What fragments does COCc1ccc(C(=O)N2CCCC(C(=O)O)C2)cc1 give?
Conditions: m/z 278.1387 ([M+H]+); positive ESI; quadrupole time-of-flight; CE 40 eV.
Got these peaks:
149.0600 100 C9H9O2+
89.0391 75 C7H5+
121.0653 7 C8H9O+
118.0417 3 C8H6O+
91.0548 2 C7H7+
Collision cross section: 165.3
